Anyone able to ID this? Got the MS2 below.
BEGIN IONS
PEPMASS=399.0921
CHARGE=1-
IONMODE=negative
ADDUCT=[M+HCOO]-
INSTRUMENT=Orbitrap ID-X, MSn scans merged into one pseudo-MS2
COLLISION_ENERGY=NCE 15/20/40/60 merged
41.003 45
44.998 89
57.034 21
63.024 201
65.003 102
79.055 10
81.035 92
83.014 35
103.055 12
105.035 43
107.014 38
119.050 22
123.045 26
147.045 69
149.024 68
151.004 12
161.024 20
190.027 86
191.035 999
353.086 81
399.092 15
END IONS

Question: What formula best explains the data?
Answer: C16H18O9
Question: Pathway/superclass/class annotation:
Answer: Polyketides > Chromanes > Chromones
Question: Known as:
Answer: Undulatoside A
Question: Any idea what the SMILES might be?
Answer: Cc1cc(=O)c2c(O)cc(OC3OC(CO)C(O)C(O)C3O)cc2o1
Question: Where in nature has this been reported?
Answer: Sinoadina racemosa, Pancratium biflorum, Helichrysum arenarium
